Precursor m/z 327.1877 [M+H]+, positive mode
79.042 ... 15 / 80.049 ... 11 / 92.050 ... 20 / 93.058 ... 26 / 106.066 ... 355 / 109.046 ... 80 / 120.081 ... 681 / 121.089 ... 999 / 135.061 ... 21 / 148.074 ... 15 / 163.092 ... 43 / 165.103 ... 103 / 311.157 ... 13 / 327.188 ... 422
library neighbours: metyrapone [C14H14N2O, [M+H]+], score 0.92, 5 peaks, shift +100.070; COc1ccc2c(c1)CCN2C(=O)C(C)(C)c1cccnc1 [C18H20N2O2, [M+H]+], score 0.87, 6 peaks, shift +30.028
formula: C20H23FN2O
precursor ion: C20H24FN2O+
smiles: CC(C)(C(=O)NCC1(Cc2ccc(F)cc2)CC1)c1cccnc1
instrument: Bruker timsTOF Pro 2
collision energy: 40 eV
ccs: 175.2
